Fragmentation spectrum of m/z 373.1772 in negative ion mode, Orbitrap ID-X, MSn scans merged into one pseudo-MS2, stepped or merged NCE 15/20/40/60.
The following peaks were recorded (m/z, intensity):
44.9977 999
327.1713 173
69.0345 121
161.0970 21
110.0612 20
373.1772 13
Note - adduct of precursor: [M+HCOO]-. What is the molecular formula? C19H24N2O3. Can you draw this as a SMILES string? Cc1noc(C)c1CC(=O)NCC1(c2ccccc2)CCOCC1.
